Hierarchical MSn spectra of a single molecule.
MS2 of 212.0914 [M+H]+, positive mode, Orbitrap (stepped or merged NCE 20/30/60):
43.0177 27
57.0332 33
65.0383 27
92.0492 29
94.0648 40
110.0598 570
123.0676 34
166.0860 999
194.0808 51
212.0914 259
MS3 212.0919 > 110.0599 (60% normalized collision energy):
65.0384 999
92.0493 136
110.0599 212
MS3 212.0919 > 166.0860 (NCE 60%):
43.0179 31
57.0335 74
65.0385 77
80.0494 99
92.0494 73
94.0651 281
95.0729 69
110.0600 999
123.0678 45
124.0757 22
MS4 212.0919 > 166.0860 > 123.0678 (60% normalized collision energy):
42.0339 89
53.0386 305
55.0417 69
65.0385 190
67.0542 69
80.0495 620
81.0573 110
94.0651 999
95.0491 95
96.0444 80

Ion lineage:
C10H14NO4+ -(C4H6O3)-> C6H8NO+
C10H14NO4+ -(CH2O2)-> C9H12NO2+ -(C2H3O)-> C7H9NO+
1. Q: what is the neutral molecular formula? C10H13NO4
2. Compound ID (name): 2-hydroxy-2-methyl-3-(6-methyl-2-oxo-1,2-dihydropyridin-1-yl)propanoic acid
3. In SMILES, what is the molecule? Cc1cccc(=O)n1CC(C)(O)C(=O)O
